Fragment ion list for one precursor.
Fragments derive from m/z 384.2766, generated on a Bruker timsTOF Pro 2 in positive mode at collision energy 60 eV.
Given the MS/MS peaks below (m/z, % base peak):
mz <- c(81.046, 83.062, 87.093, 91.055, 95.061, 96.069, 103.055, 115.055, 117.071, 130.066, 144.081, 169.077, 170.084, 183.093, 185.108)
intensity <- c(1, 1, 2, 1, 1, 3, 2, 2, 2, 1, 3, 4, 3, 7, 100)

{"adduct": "[M+H]+", "formula": "C22H33N5O", "smiles": "CCC(C)(C)N1CCN(C(=O)NC(Cc2nccn2C)c2ccccc2)CC1"}
